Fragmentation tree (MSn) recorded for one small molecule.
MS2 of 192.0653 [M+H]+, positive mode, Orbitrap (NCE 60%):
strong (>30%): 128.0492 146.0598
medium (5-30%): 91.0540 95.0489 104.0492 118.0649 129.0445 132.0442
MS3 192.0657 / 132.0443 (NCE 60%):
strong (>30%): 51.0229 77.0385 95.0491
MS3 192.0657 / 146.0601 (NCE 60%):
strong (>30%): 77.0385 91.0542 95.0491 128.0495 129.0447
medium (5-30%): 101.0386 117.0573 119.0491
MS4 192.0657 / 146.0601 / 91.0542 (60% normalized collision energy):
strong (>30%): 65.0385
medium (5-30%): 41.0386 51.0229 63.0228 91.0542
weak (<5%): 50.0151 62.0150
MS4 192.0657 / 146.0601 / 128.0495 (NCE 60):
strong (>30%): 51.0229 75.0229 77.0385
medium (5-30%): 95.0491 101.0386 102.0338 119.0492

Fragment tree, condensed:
C10H10NO3+, minus C2H4O2 gives C8H6NO+
C10H10NO3+, minus CH2O2 gives C9H8NO+, minus C2HNO gives C7H7+
C10H10NO3+, minus CH2O2 gives C9H8NO+, minus H2O gives C9H6N+
Which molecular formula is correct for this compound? C10H9NO3
Ontology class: Indoles and derivatives
Suggested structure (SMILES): O=C(O)CC1C(=O)Nc2ccccc21
Known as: Oxindole-3-acetic acid
